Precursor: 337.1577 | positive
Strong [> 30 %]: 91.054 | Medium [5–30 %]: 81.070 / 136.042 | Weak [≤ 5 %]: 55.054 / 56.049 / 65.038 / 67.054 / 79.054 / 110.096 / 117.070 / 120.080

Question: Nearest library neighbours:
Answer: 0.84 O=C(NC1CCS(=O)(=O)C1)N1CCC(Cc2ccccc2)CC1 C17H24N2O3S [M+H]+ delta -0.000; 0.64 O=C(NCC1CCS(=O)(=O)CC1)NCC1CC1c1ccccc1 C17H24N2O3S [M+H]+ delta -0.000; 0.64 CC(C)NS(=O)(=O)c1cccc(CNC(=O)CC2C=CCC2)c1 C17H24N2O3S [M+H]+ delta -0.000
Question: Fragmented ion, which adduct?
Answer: [M+H]+
Question: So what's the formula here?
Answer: C17H24N2O3S
Question: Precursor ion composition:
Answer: C17H25N2O3S+
Question: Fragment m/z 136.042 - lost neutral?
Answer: C13H15NO
Question: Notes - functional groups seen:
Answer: sulfone; urea; benzene ring
Question: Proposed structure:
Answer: O=C(NC(c1ccccc1)C1CCCC1)N1CCS(=O)(=O)CC1
Question: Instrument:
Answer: Orbitrap ID-X
Question: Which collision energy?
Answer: NCE 60
